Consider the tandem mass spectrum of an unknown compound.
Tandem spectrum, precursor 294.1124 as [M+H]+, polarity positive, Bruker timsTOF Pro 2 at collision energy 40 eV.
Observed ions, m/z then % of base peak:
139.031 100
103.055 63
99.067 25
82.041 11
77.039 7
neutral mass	293.1043
precursor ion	C13H17ClN5O+
fragments	139.031 C8H8Cl+, 103.055 C8H7+, 99.067 C3H7N4+
diagnostic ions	77.039 = phenyl
formula	C13H16ClN5O
rdbe	8
groups	urea; benzene ring; aryl chloride
name	1-({1-[(1R)-1-(4-chlorophenyl)ethyl]-1H-1,2,3-triazol-4-yl}methyl)-3-methylurea
smiles	CNC(=O)NCc1cn(C(C)c2ccc(Cl)cc2)nn1
